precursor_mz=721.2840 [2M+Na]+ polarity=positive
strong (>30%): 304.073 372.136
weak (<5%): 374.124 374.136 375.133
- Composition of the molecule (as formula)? C17H23N3O3S
- Peak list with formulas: 304.073 C12H15N3NaO3S+
- Structure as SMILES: COc1ccc(N(C(C)C2CC2)S(=O)(=O)c2cn(C)c(C)n2)cc1
- MS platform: Bruker timsTOF Pro 2
- Which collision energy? 40 eV
- Collision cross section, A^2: 256.5
